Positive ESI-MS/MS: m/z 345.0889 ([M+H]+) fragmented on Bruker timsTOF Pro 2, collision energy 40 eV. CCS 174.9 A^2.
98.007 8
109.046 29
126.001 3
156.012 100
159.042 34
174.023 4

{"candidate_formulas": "C15H15F3N2O2S (+2.9 ppm), C20H12N2O4 (+5.6 ppm), C17H13F5O2 (-5.7 ppm), C25H12O2 (-6.1 ppm), C12H17Cl2F3N4 (+9.8 ppm); 109 CHNOPSFCl formulas within 10 ppm", "formula": "C15H15F3N2O2S", "fragments": "159.042 C8H6F3+, 156.012 C6H6NO2S+", "smiles": "COCc1nc(C(=O)N(C)C(c2ccccc2)C(F)(F)F)cs1", "name": "2-(methoxymethyl)-N-methyl-N-(2,2,2-trifluoro-1-phenylethyl)-1,3-thiazole-4-carboxamide"}
